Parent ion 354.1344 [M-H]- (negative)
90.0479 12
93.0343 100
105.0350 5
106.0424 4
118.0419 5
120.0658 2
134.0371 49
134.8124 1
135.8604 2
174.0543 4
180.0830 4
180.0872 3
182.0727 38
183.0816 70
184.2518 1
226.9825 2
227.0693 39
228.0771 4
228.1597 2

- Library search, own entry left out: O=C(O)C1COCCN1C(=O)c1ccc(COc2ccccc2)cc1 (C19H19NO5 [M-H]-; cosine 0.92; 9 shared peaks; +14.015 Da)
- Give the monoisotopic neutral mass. 355.1420
- Molecular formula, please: C20H21NO5
- Precursor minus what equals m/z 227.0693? C6H9NO2
- Predicted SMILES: O=C(O)CC1CN(C(=O)c2ccc(COc3ccccc3)cc2)CCO1
- Molecule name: 2-{4-[4-(phenoxymethyl)benzoyl]morpholin-2-yl}acetic acid
- Instrument: Bruker timsTOF Pro 2
- CE: 40 eV
- CCS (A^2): 194.3
